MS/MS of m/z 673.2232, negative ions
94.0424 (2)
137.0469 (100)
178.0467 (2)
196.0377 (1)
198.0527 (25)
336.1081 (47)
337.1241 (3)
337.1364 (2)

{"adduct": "[2M-H]-", "neutral_mass": "337.1150", "formula": "C15H14F3N5O", "precursor_ion": "C30H27F6N10O2-", "smiles": "Cn1c(C(=O)NCCc2nnc[nH]2)cc2cc(C(F)(F)F)ccc21", "name": "1-methyl-N-[2-(4H-1,2,4-triazol-3-yl)ethyl]-5-(trifluoromethyl)-1H-indole-2-carboxamide", "instrument": "Bruker timsTOF Pro 2", "collision_energy": "60 eV", "ccs": "233.6"}
